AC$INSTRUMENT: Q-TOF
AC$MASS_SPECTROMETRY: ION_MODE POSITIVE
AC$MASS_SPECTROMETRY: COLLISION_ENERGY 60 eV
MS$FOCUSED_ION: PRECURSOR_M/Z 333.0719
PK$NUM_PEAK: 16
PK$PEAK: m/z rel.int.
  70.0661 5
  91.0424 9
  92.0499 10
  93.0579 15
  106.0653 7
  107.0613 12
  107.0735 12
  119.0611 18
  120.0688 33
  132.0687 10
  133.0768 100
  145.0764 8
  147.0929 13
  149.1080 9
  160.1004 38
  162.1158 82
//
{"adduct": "[M+H]+", "formula": "C15H17BrN4", "groups": "aniline nitrogen, pyridine, pyrrolidine, aryl bromide", "smiles": "Brc1ccc(NCc2ccnc(N3CCCC3)c2)nc1"}
